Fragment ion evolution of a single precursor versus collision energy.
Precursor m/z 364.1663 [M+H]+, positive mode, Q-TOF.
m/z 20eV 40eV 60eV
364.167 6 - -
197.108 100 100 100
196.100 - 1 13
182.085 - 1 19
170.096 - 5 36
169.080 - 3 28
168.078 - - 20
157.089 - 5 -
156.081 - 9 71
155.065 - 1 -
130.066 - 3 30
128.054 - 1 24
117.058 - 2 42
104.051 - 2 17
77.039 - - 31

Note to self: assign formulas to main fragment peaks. 197.108 C13H13N2+; 196.100 C13H12N2+; 182.085 C12H10N2+; 104.051 C7H6N+; 77.039 C6H5+
Based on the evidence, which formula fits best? C21H21N3O3
Which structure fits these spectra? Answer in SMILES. NC(=O)COc1ccc(OCc2nn(-c3ccccc3)c3c2CCC3)cc1
